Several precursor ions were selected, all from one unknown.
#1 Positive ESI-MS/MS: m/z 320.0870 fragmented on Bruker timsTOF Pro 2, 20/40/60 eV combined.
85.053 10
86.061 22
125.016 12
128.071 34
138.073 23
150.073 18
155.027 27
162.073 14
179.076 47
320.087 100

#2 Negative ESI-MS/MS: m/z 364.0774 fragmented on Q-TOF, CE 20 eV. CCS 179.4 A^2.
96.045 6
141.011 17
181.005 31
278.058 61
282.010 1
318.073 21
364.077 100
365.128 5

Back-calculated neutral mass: 319.0797 from 320.0870 as [M+H]+; 319.0792 from 364.0774 as [M+HCOO]-.
Formula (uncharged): C14H16ClF2NO3
Formula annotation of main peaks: from the [M+H]+ precursor, 179.076 C7H11F2NO2+, 150.073 C6H10F2NO+, 138.073 C5H10F2NO+, 128.071 C6H10NO2+, 86.061 C4H8NO+
Give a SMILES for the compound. Cc1cc(Cl)ccc1OCC(=O)N1CCC(O)(C(F)F)C1
